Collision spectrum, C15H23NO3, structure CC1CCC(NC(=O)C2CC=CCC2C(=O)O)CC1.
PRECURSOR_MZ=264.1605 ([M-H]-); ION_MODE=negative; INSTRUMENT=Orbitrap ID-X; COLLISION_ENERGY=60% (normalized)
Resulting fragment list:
41.998 Th, 33 (CNO-) | 79.055 Th, 21 (C6H7-) | 107.050 Th, 100 (C7H7O-) | 216.139 Th, 44 (C14H18NO-)
